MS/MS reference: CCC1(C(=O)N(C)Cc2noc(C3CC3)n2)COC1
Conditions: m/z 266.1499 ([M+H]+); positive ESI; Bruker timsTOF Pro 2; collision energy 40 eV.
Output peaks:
# INTENSE (above 30% of base peak)
69.034 83.049 123.055
# MODERATE (5-30%)
67.054 71.060 85.064 93.057 113.059 114.066
# FAINT (below 5%)
65.039 80.049 84.057 92.049 95.049 96.082 97.041 98.061 138.102 174.100 266.153
